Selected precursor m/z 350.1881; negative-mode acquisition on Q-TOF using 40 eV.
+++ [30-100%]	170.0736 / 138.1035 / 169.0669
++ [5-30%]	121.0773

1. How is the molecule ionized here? [M-H]-
2. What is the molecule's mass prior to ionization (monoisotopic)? 351.1947
3. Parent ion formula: C21H24N3O2-
4. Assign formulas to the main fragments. 169.0669 C12H9O-; 138.1035 C7H12N3-; 121.0773 C7H9N2-
5. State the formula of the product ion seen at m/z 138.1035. C7H12N3-
6. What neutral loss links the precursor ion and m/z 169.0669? C9H15N3O
7. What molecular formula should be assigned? C21H25N3O2
8. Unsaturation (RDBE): 11
9. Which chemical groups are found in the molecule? amide, methoxy, benzene ring, imidazole
10. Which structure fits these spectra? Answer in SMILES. COc1ccc2cc(C(C)C(=O)NC(c3ncc[nH]3)C(C)C)ccc2c1
